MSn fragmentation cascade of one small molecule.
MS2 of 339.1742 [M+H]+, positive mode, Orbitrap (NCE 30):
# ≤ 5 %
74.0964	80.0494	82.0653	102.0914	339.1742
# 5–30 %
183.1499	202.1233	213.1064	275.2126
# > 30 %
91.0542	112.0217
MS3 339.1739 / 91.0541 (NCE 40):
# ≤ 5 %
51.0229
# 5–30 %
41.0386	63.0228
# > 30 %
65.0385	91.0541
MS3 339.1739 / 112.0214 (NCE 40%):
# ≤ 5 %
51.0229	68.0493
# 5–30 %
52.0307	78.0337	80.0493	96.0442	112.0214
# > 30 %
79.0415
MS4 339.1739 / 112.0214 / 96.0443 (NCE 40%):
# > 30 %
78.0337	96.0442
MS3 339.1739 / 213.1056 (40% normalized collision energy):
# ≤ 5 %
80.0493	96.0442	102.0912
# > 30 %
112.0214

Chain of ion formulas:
C17H27N2O3S+, minus C10H20N2O3S gives C7H7+
C17H27N2O3S+, minus C12H21NO3 gives C5H6NS+
C17H27N2O3S+, minus C7H10O2 gives C10H17N2OS+
Give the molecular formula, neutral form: C17H26N2O3S. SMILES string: CCN(CC)C(=O)C1CCN(S(=O)(=O)Cc2ccccc2)CC1.
